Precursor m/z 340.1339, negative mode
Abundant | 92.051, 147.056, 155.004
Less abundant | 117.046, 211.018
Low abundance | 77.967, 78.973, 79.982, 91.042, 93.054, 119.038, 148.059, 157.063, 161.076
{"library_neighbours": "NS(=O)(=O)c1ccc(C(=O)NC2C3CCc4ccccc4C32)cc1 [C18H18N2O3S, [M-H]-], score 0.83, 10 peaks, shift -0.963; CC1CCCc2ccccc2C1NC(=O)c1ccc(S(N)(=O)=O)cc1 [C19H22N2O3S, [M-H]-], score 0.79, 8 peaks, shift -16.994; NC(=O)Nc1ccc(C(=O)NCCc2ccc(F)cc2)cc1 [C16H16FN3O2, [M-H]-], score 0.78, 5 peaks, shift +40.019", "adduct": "[M-H]-", "formula": "C15H23N3O4S", "smiles": "O=C(NCCN1CCOCC1(C)C)c1ccc(S(N)(=O)=O)cc1", "instrument": "Bruker timsTOF Pro 2", "collision_energy": "60 eV", "ccs": "193.9"}
